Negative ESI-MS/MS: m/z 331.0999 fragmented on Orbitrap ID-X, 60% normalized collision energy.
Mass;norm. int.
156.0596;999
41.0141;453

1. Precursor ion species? [M+Cl]-
2. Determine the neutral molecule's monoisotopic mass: 296.1307
3. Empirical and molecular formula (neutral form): C13H20N4O2S
4. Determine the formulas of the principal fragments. 156.0596 C6H10N3S-; 41.0141 CHN2-
5. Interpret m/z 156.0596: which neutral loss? C7H10ClNO2
6. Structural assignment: O=C(Nc1nc(C(C)(C)C)ns1)NC1C=CC(CO)C1
7. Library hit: 3-(3-tert-butyl-1,2,4-thiadiazol-5-yl)-1-[(1S,4R)-4-(hydroxymethyl)cyclopent-2-en-1-yl]urea
